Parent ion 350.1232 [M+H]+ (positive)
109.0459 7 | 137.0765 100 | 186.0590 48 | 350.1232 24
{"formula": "C18H20FNO3S", "precursor_ion": "C18H21FNO3S+", "fragments": "137.0765 C9H10F+, 109.0459 C7H6F+", "rdbe": "9", "smiles": "CC(C)(C(=O)NCCS(=O)(=O)c1ccccc1)c1ccccc1F", "name": "N-[2-(benzenesulfonyl)ethyl]-2-(2-fluorophenyl)-2-methylpropanamide", "instrument": "Bruker timsTOF Pro 2", "collision_energy": "20 eV", "ccs": "177.1"}
